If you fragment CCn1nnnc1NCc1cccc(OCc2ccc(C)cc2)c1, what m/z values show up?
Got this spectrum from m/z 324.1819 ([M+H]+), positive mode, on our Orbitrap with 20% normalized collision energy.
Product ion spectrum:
105.070=100 = C8H9+
211.112=36 = C15H15O+
220.119=5 = C10H14N5O+
250.123=2
253.134=5
266.118=4
281.166=3
324.182=56 = C18H22N5O+
